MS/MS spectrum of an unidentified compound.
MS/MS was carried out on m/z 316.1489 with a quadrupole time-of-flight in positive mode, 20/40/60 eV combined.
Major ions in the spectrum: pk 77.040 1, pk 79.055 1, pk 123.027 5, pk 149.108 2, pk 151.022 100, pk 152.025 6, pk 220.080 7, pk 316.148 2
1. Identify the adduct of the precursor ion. [M+H]+
2. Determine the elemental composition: C17H21N3OS
3. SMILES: CSc1ccccc1C(=O)N1CCCC1c1c(C)n[nH]c1C
